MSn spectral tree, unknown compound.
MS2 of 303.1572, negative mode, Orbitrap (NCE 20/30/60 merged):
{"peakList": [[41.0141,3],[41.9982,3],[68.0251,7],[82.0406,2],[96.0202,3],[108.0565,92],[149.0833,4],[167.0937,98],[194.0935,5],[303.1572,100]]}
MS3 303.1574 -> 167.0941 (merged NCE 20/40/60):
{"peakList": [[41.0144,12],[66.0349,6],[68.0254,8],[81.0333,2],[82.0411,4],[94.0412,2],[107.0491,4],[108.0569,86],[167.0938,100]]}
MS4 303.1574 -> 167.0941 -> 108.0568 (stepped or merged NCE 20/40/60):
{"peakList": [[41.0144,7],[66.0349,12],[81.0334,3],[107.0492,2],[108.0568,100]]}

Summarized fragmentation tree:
C14H19N6O2- -(C7H8N2O)-> C7H11N4O- -(C2H5NO)-> C5H6N3-
How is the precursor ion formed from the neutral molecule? [M-H]-. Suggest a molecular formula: C14H20N6O2. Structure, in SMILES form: Cc1cc(C)n(CC(=O)NCC2CCC(c3ncn[nH]3)O2)n1.
